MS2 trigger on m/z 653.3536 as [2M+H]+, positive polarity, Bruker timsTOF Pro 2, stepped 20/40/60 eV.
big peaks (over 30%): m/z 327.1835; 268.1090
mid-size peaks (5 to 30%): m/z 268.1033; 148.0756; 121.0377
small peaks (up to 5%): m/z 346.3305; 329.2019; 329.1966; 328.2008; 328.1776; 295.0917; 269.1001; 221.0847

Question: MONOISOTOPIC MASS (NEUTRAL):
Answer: 326.1743
Question: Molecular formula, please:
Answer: C18H22N4O2
Question: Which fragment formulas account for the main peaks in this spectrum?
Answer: 327.1835 C18H23N4O2+; 268.1090 C15H14N3O2+; 148.0756 C9H10NO+; 121.0377 C6H5N2O+
Question: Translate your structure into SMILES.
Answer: CCCNC(=O)c1ccc(NCc2cccc(NC(C)=O)c2)nc1
Question: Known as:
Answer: 6-{[(3-acetamidophenyl)methyl]amino}-N-propylpyridine-3-carboxamide
